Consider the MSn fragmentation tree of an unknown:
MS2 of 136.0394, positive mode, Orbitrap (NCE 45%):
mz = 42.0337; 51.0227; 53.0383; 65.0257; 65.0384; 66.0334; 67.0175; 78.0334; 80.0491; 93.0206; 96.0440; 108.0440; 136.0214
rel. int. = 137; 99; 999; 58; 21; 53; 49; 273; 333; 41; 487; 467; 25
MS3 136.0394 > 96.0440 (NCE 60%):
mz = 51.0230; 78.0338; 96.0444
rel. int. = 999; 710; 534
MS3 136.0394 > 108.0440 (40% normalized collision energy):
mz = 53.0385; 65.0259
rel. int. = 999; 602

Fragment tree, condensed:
C7H6NO2+ -(C2O)-> C5H6NO+
C7H6NO2+ -(CO)-> C6H6NO+
1. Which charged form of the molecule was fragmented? [M+H-H2O]+
2. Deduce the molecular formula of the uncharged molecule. C7H7NO3
3. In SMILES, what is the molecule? Cn1cccc(C(=O)O)c1=O
